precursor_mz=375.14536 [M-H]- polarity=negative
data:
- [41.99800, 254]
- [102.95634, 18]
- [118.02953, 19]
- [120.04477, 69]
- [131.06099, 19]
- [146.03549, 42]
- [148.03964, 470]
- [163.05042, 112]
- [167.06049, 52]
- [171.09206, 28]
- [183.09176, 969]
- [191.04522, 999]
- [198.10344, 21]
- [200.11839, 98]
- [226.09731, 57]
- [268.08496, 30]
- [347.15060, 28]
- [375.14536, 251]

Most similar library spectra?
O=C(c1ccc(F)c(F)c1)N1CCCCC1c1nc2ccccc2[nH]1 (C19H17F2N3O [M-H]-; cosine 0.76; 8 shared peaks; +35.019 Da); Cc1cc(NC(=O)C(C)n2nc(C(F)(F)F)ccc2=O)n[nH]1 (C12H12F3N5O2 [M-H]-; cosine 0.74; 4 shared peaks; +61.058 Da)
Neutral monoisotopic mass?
376.1535
Formula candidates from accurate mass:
C15H27F3O5S (-1.3 ppm), C13H30ClFN4OS2 (-1.9 ppm), C21H20N4O3 (-2.4 ppm); 53 CHNOPSFCl formulas within 5 ppm
Molecular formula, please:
C21H20N4O3
Index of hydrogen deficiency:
14
Candidate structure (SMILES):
O=C1COc2ccc(C(=O)N3CCCCC3c3nc4ccccc4[nH]3)cc2N1
MS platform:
Orbitrap ID-X
Collision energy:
45% (normalized)
